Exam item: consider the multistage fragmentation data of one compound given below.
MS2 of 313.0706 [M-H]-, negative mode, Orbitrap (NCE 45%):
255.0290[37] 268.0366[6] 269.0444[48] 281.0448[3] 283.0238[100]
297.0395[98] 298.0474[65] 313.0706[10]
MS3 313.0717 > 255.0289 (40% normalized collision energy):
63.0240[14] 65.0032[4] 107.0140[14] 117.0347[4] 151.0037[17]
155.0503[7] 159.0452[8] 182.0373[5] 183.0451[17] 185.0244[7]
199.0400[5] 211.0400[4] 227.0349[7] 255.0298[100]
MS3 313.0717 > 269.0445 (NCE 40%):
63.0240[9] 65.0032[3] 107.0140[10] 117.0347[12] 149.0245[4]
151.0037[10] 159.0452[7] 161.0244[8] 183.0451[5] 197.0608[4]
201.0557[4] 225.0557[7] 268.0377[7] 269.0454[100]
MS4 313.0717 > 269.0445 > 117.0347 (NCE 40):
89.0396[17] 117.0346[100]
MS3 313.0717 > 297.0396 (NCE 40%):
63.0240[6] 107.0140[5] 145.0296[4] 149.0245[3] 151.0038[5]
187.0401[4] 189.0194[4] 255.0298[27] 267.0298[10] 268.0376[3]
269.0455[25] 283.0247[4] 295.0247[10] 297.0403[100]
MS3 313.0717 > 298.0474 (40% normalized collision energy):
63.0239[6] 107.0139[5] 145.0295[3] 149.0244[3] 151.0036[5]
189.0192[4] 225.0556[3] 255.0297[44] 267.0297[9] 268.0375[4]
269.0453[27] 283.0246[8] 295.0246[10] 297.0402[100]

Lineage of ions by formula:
C17H13O6- -(C3H6O)-> C14H7O5-
C17H13O6- -(C2H4O)-> C15H9O5- -(C7H4O4)-> C8H5O-
C17H13O6- -(CH4)-> C16H9O6-
C17H13O6- -(CH3)-> C16H10O6-
What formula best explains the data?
C17H14O6
Inferred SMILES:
c1(O)cc(OC)cc2oc(-c3ccc(O)c(OC)c3)cc(=O)c12
Compound:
Velutin
